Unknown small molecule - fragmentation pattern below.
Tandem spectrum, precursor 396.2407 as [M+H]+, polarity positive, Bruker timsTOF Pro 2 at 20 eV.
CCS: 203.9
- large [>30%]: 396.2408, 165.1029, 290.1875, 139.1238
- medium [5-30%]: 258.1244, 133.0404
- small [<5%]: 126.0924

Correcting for [M+H]+, the parent compound comes out at 396.2407 - 1.0073 = 395.2334 Da.
Considering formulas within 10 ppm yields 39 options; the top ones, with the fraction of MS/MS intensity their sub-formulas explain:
C19H30FN5O3 +0.4 ppm, 100%
C13H31FN9O2P +3.0 ppm, 100%
C22H29N5O2 +3.3 ppm, 100%
Coverage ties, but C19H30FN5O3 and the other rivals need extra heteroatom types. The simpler C22H29N5O2 is right (+3.3 ppm; RDBE 11).
Breaking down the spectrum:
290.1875 C16H24N3O2+, loss of C6H6N2
258.1244 C14H16N3O2+, loss of C8H14N2
165.1029 C9H13N2O+, loss of C13H17N3O
139.1238 C8H15N2+, loss of C14H15N3O2
133.0404 C7H5N2O+, loss of C15H25N3O
Bond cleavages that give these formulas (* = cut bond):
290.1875 *C(=O)N1CCCC(Cc2nc(C3CCCCCC3)no2)C1
165.1029 *c1nc(C2CCCCCC2)no1
133.0404 *C(=O)c1cc(C#N)cn1C
We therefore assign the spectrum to Cn1cc(C#N)cc1C(=O)N1CCCC(Cc2nc(C3CCCCCC3)no2)C1, a compound of formula C22H29N5O2.
